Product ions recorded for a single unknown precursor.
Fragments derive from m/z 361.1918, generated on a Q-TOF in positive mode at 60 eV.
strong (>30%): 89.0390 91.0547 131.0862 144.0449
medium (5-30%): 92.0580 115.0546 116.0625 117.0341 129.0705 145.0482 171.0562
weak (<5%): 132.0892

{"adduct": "[M+H]+", "formula": "C23H24N2O2", "groups": "amide, benzene ring, pyridine", "smiles": "CCCN(C(=O)c1cc2ccccc2c(=O)[nH]1)C1CCc2ccccc2C1"}
